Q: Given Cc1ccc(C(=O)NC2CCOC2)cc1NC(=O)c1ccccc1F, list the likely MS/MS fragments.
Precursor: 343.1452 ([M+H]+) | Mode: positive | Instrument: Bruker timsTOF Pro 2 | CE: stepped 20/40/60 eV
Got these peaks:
strong (>30%): 123.0245 256.0777 343.1463
medium (5-30%): 95.0298 228.0826
weak (<5%): 77.0393 79.0550 107.0498 109.0455 185.0640 200.0874 210.0720 255.0940
